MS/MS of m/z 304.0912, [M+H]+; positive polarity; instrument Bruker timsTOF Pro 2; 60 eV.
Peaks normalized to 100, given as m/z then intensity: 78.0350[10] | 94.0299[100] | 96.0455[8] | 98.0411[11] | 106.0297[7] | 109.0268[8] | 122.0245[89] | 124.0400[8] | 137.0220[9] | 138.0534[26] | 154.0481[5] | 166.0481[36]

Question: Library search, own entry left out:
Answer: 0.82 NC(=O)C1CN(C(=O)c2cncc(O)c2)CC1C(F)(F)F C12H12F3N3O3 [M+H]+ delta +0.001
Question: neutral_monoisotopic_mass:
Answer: 303.0831
Question: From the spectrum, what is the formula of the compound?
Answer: C12H12F3N3O3
Question: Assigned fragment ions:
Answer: 166.0481 C6H7F3NO+; 154.0481 C5H7F3NO+; 138.0534 C5H7F3N+; 137.0220 C5H4F3O+; 109.0268 C4H4F3+
Question: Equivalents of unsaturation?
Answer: 7
Question: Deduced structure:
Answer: NC(=O)C1CN(C(=O)c2ccc(O)nc2)CC1C(F)(F)F
